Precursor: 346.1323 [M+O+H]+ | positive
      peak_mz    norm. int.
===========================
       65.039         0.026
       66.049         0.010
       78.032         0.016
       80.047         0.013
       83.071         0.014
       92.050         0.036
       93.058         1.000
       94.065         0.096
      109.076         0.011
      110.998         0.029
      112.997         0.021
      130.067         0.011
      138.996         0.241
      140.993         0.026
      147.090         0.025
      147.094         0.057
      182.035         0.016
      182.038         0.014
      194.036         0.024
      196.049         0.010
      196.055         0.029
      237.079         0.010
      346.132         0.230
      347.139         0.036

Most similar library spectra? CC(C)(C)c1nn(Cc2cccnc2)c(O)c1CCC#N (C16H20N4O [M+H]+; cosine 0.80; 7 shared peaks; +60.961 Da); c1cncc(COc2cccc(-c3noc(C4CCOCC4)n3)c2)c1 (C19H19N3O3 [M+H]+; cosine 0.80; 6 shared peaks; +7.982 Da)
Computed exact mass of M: 329.1295
What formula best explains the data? C18H20ClN3O
Rings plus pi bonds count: 10
Assigned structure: O=C(c1ccc(Cl)cc1)N1CCCN(Cc2ccccn2)CC1
MS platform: Bruker timsTOF Pro 2
Energy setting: stepped 20/40/60 eV
Collision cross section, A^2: 183.1
